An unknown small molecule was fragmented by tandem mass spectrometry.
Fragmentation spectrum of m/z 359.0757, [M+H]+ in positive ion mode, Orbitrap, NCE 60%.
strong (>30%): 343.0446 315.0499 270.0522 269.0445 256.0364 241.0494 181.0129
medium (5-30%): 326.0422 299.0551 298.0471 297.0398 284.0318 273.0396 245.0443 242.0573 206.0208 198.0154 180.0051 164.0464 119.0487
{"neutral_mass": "358.0689", "fragments": "343.0446 C17H11O8+; 315.0499 C16H11O7+; 298.0471 C16H10O6+; 270.0522 C15H10O5+; 269.0445 C15H9O5+", "formula": "C18H14O8", "rdbe": "12", "name": "Dichotomitin", "smiles": "COc1cc(-c2coc3cc4c(c(O)c3c2=O)OCO4)cc(O)c1OC"}
